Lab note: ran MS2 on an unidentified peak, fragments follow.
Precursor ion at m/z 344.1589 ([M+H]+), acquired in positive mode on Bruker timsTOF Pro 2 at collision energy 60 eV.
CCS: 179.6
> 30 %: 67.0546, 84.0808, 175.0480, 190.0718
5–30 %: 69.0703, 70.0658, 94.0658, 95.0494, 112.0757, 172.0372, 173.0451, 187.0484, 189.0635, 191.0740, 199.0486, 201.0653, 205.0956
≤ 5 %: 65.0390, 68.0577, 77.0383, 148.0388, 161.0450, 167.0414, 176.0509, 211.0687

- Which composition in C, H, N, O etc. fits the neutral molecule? C16H20F3N3O2
- Structure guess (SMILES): N(C(=O)C1CCCCC(=O)N1)c1cc(C(F)(F)F)ccc1N(C)C
